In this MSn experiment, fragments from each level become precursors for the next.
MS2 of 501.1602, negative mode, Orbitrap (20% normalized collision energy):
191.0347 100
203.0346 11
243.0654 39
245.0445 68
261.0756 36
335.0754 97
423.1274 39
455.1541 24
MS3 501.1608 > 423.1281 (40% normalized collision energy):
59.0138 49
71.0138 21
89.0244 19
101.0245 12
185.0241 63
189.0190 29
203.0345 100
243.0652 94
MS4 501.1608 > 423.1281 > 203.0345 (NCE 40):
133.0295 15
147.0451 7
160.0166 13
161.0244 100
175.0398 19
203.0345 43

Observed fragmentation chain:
C22H29O13- -(C2H6O3)-> C20H23O10- -(C9H16O6)-> C11H7O4-
1. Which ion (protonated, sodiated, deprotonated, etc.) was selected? [M+HCOO]-
2. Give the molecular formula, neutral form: C21H28O11
3. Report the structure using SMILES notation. COc1cc2oc(=O)ccc2cc1C(OC1OC(CO)C(O)C(O)C1O)C(O)C(C)(C)O
